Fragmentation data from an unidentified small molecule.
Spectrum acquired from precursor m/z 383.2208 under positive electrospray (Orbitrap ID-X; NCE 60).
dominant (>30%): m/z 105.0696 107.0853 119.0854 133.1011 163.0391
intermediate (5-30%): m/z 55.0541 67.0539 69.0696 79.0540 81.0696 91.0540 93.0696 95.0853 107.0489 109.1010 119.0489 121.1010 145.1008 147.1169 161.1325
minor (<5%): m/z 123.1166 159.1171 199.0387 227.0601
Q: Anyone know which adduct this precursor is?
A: [M+H]+
Q: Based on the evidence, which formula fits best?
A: C24H30O4
Q: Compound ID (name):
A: (3'alpha,5'alpha,9'xi,10'beta)-O-(3-Hydroxy-7-drimen-11-yl)umbelliferone
Q: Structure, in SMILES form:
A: CC1=CCC2C(C)(C)C(O)CCC2(C)C1COc1ccc2ccc(=O)oc2c1
Q: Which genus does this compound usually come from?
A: Ferula
